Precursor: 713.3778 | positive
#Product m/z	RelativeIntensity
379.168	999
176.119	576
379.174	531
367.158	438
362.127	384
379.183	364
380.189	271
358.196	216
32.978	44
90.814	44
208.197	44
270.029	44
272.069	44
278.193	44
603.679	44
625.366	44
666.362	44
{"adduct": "[2M+H]+", "neutral_mass": "356.1848", "formula": "C19H24N4O3", "rdbe": "10", "groups": "urea, benzene ring, pyrazole", "smiles": "O=C(NCCc1ccc2c(c1)CCO2)Nc1cnn(CC2CCCO2)c1", "instrument": "Bruker timsTOF Pro 2", "collision_energy": "60 eV", "ccs": "255.7"}
